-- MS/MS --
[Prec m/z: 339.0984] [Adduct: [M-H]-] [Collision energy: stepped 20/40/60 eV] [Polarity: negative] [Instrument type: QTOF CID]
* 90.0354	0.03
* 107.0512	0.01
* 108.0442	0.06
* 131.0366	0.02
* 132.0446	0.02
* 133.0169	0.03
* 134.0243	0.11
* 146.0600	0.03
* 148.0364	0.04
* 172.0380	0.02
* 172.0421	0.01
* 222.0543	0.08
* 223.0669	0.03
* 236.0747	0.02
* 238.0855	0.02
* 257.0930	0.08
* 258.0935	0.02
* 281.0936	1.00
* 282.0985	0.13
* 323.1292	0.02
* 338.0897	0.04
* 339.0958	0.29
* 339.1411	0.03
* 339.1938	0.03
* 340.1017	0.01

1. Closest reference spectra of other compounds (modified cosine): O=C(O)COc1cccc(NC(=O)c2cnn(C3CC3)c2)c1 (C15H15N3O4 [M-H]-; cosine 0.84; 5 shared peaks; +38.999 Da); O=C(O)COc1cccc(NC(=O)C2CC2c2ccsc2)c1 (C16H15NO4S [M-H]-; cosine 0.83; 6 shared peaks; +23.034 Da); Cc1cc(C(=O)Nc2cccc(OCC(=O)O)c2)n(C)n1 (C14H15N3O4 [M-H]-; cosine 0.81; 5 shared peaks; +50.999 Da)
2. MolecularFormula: C18H16N2O5
3. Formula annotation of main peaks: 281.0936 C16H13N2O3-; 134.0243 C7H4NO2-; 133.0169 C7H3NO2-; 108.0442 C6H6NO-; 90.0354 C6H4N-
4. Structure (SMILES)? C(C(=O)Nc1cccc(OCC(=O)O)c1)N1Cc2ccccc2C1=O
